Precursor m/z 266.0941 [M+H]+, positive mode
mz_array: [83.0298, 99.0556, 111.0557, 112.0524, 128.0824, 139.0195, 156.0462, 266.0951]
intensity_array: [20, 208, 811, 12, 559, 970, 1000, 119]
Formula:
C12H12FN3O3
Report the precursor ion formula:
C12H13FN3O3+
Label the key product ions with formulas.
156.0462 C7H7FNO2+; 139.0195 C7H4FO2+; 128.0824 C5H10N3O+; 111.0557 C5H7N2O+; 99.0556 C4H7N2O+
Degree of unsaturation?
8
Top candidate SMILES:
c1c(F)ccc(O)c1C(=O)NCCc1nc(C)no1
Instrument:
Bruker timsTOF Pro 2
Which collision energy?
20 eV
CCS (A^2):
156.4
